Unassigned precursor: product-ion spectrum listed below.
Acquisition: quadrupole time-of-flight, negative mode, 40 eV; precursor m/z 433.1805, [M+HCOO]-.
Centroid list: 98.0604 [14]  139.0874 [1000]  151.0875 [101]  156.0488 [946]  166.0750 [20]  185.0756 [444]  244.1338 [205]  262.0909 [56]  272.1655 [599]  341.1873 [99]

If [M+HCOO]- is correct, the neutral compound is 433.1805 - 44.9982 = 388.1823 Da.
Taking C21H28N2O3S from the 93 candidates at 10 ppm (+0.6 ppm error, RDBE 9).
MS2 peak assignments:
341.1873 C20H25N2O3-, loss of C2H4O2S
262.0909 C14H16NO2S-, loss of C8H13NO3
244.1338 C15H18NO2-, loss of C7H11NO3S
185.0756 C8H13N2OS-, loss of C14H16O4
156.0488 C7H10NOS-, loss of C15H19NO4
151.0875 C8H11N2O-, loss of C14H18O4S
139.0874 C7H11N2O-, loss of C15H18O4S
Output: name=N-(cyclopropylmethyl)-3-[2-(6-methoxy-1,2,3,4-tetrahydronaphthalen-1-yl)acetyl]-1,3-thiazolidine-4-carboxamide; formula=C21H28N2O3S; smiles=COc1ccc2c(c1)CCCC2CC(=O)N1CSCC1C(=O)NCC1CC1
